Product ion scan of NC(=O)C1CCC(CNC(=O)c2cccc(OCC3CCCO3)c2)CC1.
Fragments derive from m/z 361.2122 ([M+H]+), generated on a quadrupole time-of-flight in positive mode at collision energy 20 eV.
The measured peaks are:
strong (>30%): 316.1916
medium (5-30%): 205.0870 344.1871 361.2130
